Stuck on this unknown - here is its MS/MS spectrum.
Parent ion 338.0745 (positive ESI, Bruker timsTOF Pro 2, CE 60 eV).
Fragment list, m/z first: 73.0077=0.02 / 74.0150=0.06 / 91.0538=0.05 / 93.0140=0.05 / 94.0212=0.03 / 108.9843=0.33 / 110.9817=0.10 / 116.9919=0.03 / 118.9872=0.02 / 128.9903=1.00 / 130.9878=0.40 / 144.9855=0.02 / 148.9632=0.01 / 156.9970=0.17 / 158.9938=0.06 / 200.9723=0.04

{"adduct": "[M+NH4]+", "formula": "C12H14ClFN2O3S", "smiles": "c1(S(=O)(=O)N(CCC#N)CCOC)cccc(Cl)c1F"}
